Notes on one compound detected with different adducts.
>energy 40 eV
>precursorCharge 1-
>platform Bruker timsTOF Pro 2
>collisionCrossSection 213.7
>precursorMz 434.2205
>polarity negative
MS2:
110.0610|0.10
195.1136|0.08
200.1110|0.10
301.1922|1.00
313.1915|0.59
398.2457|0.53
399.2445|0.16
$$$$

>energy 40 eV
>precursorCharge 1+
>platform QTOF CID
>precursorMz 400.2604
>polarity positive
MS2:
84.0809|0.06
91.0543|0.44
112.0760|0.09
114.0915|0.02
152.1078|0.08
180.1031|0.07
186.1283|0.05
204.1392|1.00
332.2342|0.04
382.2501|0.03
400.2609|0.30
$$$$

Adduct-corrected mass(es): 399.2511 from 434.2205 as [M+Cl]-, 399.2531 from 400.2604 as [M+H]+.
{"formula": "C23H33N3O3", "fragments": "from the [M+Cl]- precursor, 398.2457 C23H32N3O3-, 313.1915 C19H25N2O2-, 301.1922 C18H25N2O2-, 195.1136 C10H15N2O2-, 110.0610 C6H8NO-", "smiles": "O=C(NC1CN(Cc2ccccc2)CCC1CO)C1CCCN(C(=O)C2CC2)C1"}
